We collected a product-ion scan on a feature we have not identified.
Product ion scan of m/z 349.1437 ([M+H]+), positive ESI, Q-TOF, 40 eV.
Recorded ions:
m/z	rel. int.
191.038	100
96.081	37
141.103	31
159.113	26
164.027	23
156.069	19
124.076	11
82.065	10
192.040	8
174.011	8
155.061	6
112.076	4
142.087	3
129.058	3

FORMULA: C17H21ClN4O2
GROUPS: amide; alcohol; tertiary amine; benzene ring; piperidine; pyrazole; aryl chloride
SMILES: NC(=O)CC1(O)CCCN(Cc2c[nH]nc2-c2cccc(Cl)c2)C1
